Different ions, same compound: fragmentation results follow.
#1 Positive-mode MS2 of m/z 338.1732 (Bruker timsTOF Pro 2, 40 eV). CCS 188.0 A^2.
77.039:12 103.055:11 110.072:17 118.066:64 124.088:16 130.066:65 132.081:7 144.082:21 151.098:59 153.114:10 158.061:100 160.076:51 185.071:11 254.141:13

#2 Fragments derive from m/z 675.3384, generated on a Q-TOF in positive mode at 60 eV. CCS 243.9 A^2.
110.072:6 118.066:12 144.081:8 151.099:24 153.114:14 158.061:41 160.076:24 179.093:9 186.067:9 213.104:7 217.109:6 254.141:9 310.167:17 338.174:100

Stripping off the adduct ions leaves 337.1659 from 338.1732 as [M+H]+; 337.1656 from 675.3384 as [2M+H]+.
formula	C17H19N7O
fragments	from the [2M+H]+ precursor, 338.174 C17H20N7O+; 186.067 C10H8N3O+; 179.093 C8H11N4O+; 153.114 C7H13N4+; 151.099 C7H11N4+
smiles	CCc1nnc2n1CCN(C(=O)c1nnn(-c3ccccc3)c1C)C2
